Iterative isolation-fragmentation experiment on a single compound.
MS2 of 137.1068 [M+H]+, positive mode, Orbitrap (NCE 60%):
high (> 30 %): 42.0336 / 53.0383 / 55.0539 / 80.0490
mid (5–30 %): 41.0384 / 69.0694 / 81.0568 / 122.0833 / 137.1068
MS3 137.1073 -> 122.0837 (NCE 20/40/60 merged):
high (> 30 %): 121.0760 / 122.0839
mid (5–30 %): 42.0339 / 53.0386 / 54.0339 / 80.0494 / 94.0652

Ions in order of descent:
C8H13N2+ -(CH3)-> C7H10N2+
formula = C8H12N2
smiles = Cc1nc(C)c(C)nc1C
name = 2,3,5,6-Tetramethylpyrazine
reported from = Ephedra sinica, Ligusticum striatum, Ligusticum sinense
